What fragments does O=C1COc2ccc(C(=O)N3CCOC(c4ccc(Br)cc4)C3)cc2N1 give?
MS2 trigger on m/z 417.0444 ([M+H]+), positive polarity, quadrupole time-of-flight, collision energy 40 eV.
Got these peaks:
251.095 / 10.1 "C16H13NO2+"
176.035 / 100.0 "C9H6NO3+"
148.040 / 11.2 "C8H6NO2+"
